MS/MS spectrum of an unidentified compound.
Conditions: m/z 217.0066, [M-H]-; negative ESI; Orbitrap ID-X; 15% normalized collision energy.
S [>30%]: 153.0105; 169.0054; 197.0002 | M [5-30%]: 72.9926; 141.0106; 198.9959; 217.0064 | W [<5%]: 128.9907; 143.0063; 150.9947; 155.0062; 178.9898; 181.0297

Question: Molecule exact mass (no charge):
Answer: 218.0146
Question: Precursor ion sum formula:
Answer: C9H7ClFO3-
Question: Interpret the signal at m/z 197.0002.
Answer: C9H6ClO3-
Question: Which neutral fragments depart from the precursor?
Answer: FH (hydrogen fluoride) to 197.0002
Question: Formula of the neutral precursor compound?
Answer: C9H8ClFO3
Question: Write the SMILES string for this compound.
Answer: O=C(O)C(O)Cc1c(F)cccc1Cl
